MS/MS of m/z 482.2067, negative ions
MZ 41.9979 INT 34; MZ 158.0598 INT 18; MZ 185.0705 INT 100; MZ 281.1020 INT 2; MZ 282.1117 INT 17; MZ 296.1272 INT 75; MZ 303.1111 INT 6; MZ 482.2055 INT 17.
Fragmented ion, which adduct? [M-H]-
Formula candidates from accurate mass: C22H26FN9O3 (-0.6 ppm), C29H29N3O4 (-3.8 ppm), C17H36ClF2N3O8 (-4.0 ppm); 109 CHNOPSFCl formulas within 5 ppm
Which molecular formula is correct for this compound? C29H29N3O4
Annotated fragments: 296.1272 C18H18NO3-, 185.0705 C11H9N2O-, 41.9979 CNO-
IHD? 17
Which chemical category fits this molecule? Isoquinolines and derivatives / Isoquinolones and derivatives
Which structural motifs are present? amide, lactam, methoxy, benzene ring, indole
In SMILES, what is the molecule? c1cccc2c(CCNC(=O)C3c4ccccc4C(=O)N(C)C3c3ccc(OC)c(OC)c3)c[nH]c12
Which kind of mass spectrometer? Orbitrap ID-X
Collision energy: NCE 20%
